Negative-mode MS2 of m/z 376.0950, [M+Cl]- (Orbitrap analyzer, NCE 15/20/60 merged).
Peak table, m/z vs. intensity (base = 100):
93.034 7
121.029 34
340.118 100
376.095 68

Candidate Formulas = C12H22ClF2N5S (+1.0 ppm), C11H20F5NO5 (-1.7 ppm), C19H19NO5 (-2.1 ppm), C12H21F6NOS (+2.3 ppm), C14H22F3NO3S (-4.8 ppm); 31 CHNOPSFCl formulas within 5 ppm
Formula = C19H19NO5
Precursor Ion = C19H19ClNO5-
Fragments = 340.118 C19H18NO5-, 121.029 C7H5O2-, 93.034 C6H5O-
Smiles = COC(=O)c1ccc(C(=O)NCC2(O)CCOc3ccccc32)cc1
